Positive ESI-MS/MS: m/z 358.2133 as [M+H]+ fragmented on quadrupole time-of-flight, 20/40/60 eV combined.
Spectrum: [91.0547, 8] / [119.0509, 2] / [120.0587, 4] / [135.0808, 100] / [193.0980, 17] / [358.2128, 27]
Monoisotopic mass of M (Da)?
357.2052
Precursor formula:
C20H28N3O3+
Write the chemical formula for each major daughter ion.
193.0980 C10H13N2O2+; 135.0808 C9H11O+; 120.0587 C8H8O+; 91.0547 C7H7+
Determine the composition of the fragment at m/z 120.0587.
C8H8O+
What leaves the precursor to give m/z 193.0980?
C10H15NO
Peaks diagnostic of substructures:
91.0547 = benzyl/tropylium
Molecular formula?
C20H27N3O3
Equivalents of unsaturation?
9
Notes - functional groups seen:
amide; methoxy; benzene ring; imidazole
Structure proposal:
COc1ccc(CN(C)C(=O)C2CCCOC2c2nccn2C)cc1C
